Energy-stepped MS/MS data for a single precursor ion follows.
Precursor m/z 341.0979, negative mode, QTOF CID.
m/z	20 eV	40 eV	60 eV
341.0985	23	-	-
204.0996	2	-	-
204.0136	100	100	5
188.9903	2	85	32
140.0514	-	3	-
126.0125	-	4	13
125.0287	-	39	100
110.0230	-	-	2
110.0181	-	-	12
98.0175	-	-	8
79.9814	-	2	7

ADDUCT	[M-H]-
FRAGMENTS	204.0136 C7H7FNO3S-; 188.9903 C6H4FNO3S-; 110.0181 C6H3FO-
FORMULA	C15H19FN2O4S
NAME	N-[1-(3,5-dimethyl-1,2-oxazol-4-yl)propyl]-4-fluoro-3-methoxybenzene-1-sulfonamide
SMILES	CCC(NS(=O)(=O)c1ccc(F)c(OC)c1)c1c(C)noc1C
